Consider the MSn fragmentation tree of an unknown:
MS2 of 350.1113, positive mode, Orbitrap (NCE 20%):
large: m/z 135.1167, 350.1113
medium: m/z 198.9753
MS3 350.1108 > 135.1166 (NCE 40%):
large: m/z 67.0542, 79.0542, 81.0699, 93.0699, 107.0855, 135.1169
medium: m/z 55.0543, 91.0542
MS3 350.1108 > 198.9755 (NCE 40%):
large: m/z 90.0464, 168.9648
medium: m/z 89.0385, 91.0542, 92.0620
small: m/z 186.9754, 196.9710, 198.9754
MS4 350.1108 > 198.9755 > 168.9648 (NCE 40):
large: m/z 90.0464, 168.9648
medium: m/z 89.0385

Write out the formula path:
C18H25BrNO+ -(C8H10BrNO)-> C10H15+
C18H25BrNO+ -(C10H17N)-> C8H8BrO+ -(CH2O)-> C7H6Br+
1. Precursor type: [M+H]+
2. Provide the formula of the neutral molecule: C18H24BrNO
3. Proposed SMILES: COc1ccc(Br)cc1CNC12CC3CC(CC(C3)C1)C2
4. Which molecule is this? ABMA
